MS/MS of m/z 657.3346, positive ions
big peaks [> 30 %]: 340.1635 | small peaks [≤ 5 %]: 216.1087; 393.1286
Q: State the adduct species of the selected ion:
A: [2M+Na]+
Q: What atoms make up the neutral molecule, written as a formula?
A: C17H23N3O3
Q: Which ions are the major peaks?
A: 340.1635 C17H23N3NaO3+
Q: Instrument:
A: Bruker timsTOF Pro 2
Q: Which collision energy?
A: 20/40/60 eV combined
Q: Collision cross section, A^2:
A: 254.2
